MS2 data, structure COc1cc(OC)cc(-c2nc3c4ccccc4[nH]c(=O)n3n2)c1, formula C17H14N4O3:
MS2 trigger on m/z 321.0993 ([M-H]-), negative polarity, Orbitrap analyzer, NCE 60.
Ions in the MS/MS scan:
n | Peak m/z | Height | assignment
1 | 156.033 | 11 | 
2 | 235.051 | 4 | 
3 | 248.070 | 27 | 
4 | 249.068 | 4 | 
5 | 263.057 | 100 | C14H7N4O2-
6 | 277.073 | 26 | C15H9N4O2-
7 | 305.068 | 23 | C16H9N4O3-
8 | 306.076 | 43 | C16H10N4O3-
